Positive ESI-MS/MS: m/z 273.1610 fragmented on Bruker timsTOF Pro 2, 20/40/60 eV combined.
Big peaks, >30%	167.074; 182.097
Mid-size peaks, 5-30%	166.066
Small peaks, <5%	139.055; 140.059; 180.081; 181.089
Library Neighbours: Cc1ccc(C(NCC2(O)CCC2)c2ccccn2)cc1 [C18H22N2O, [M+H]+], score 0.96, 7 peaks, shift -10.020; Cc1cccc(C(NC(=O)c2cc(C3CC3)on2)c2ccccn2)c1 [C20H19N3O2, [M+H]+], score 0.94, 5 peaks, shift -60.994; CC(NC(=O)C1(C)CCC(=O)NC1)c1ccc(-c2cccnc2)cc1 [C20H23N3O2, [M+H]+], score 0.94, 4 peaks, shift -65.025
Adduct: [M+H]+
Formula: C16H20N2O2
Fragments: 182.097 C13H12N+; 181.089 C13H11N+; 180.081 C13H10N+; 167.074 C12H9N+; 166.066 C12H8N+
Groups: alcohol; secondary amine; benzene ring; pyridine
Smiles: Cc1ccc(C(NCC(O)CO)c2ccccn2)cc1
